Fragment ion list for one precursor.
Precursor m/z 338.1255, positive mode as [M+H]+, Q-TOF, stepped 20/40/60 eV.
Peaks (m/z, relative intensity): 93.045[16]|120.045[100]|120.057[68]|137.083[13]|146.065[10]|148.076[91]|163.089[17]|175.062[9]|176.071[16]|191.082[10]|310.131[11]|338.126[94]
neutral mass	337.1175
precursor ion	C17H16N5O3+
fragments	310.131 C16H16N5O2+; 176.071 C10H10NO2+; 175.062 C8H7N4O+; 148.076 C9H10NO+; 120.045 C7H6NO+; 93.045 C5H5N2+
neutral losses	CO (carbon monoxide) to 310.131
formula	C17H15N5O3
rdbe	13
groups	lactam, benzene ring, pyrimidine
smiles	c12ccccc1N(Cc1nc(-c3nccc(C)n3)no1)C(=O)C(C)O2
